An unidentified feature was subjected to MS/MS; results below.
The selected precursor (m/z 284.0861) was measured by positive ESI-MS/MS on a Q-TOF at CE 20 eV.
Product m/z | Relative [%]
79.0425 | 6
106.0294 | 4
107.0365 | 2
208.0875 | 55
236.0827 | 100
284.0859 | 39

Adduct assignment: [M+H]+. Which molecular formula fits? C15H13N3OS. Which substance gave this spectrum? 4-(3-{3-[(methylsulfanyl)methyl]phenyl}-1,2,4-oxadiazol-5-yl)pyridine. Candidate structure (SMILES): CSCc1cccc(-c2noc(-c3ccncc3)n2)c1.
